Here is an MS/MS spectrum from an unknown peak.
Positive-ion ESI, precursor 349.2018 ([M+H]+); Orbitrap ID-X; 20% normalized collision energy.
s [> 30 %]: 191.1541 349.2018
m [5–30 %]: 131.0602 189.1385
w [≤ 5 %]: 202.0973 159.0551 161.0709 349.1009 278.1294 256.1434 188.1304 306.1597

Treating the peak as [M+H]+ leaves a neutral of 349.2018 - 1.0073 = 348.1945 Da.
Against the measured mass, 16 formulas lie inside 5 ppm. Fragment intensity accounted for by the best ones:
C21H24N4O -1.4 ppm, 98%
C14H21FN10 +3.0 ppm, 92%
C18H25FN4O2 -4.7 ppm, 99%
Parsimony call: C21H24N4O (-1.4 ppm, RDBE 12) beats C18H25FN4O2, which covers the fragments equally but needs more heteroatom kinds.
Interpreting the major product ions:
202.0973 C11H12N3O+, loss of C10H13N
191.1541 C12H19N2+, loss of C9H6N2O
189.1385 C12H17N2+, loss of C9H8N2O
159.0551 C9H7N2O+, loss of C12H18N2
131.0602 C8H7N2+, loss of C13H18N2O
The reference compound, CCC1CN(c2ccccc2)CCN1C(=O)Cc1c[nH]c2ncccc12, has the formula C21H24N4O.
